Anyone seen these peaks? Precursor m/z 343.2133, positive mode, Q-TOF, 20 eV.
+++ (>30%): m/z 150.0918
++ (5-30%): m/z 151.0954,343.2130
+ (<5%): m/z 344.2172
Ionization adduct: [M+H]+
Formulas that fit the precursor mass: C19H26N4O2 (+1.3 ppm), C11H30N6O4S (+3.2 ppm), C12H31N4O5P (+8.2 ppm), C15H22N10 (+9.2 ppm), C14H24F2N8 (-9.3 ppm); 34 CHNOPSFCl formulas within 10 ppm
Which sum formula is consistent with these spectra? C19H26N4O2
Annotate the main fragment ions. 150.0918 C9H12NO+
What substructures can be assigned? methoxy; tertiary amine; pyridine; pyrrolidine
SMILES: COc1cc(C)c(CN2CC3CCCC3(c3nnc(C)o3)C2)c(C)n1
